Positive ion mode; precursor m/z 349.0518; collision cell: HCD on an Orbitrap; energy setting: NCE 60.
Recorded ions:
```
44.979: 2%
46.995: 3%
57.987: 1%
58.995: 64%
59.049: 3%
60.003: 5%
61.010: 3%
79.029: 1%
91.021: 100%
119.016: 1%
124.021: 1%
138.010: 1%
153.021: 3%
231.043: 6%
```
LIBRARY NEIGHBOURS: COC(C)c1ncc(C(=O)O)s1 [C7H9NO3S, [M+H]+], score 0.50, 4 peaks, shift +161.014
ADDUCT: [M+H]+
NEUTRAL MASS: 348.0448
FORMULA: C15H13ClN4O2S
PRECURSOR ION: C15H14ClN4O2S+
FRAGMENTS: 231.043 C11H8ClN4+, 91.021 C3H7OS+, 61.010 C2H5S+, 60.003 C2H4S+, 59.049 C3H7O+, 58.995 C2H3S+
GROUPS: ester; methoxy; thioether; benzene ring; aryl chloride
SMILES: COC(=O)C(C)Sc1ccc2nnc(-c3ccc(Cl)cc3)n2n1
